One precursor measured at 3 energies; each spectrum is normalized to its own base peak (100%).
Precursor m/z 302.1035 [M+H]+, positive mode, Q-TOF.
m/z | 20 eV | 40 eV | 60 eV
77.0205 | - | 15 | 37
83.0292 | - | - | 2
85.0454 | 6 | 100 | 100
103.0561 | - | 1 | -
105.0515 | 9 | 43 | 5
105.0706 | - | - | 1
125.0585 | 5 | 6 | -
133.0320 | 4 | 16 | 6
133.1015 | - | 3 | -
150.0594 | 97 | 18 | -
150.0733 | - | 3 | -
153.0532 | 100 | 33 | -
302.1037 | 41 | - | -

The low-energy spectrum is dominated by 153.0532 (C6H8F3O+), the high-energy spectrum by 85.0454 (C5H6F+).
- What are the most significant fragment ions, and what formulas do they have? 153.0532 C6H8F3O+, 150.0594 C5H12NO2S+, 133.0320 C5H9O2S+, 105.0515 C5H7F2+, 85.0454 C5H6F+, 77.0205 C3H3F2+
- Identify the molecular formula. C11H18F3NO3S
- Give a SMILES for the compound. CC1(NC(=O)CC(C)(C)C(F)(F)F)CCS(=O)(=O)C1
